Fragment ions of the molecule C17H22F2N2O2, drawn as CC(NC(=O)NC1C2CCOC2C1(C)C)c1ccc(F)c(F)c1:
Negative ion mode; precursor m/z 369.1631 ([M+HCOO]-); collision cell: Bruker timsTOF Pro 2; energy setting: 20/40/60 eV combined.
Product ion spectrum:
m/z:113.0207 ab:44
m/z:167.0186 ab:6
m/z:182.0425 ab:11
m/z:202.0879 ab:6
m/z:323.1581 ab:100
m/z:369.1645 ab:17
CCS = 187.7
